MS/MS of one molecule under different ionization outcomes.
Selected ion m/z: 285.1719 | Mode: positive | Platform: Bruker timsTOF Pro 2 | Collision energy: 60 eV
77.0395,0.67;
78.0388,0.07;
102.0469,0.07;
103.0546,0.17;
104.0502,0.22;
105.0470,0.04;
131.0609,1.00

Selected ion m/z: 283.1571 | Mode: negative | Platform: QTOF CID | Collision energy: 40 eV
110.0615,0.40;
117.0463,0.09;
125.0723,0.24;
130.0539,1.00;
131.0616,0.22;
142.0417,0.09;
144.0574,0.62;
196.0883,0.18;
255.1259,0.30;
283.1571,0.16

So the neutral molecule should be 284.1646 from 285.1719 as [M+H]+; 284.1644 from 283.1571 as [M-H]-.
formula: C16H20N4O
fragments: from the [M-H]- precursor, 255.1259 C14H15N4O-, 144.0574 C8H6N3-, 130.0539 C8H6N2-, 125.0723 C6H9N2O-, 110.0615 C6H8NO-
smiles: O=C1CCC(NCc2ccc3cn[nH]c3c2)C2(CCC2)N1
